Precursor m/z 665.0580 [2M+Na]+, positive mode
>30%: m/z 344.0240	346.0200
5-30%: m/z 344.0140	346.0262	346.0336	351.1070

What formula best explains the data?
C13H14Cl2FNO3
MS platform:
Bruker timsTOF Pro 2
CE:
20 eV
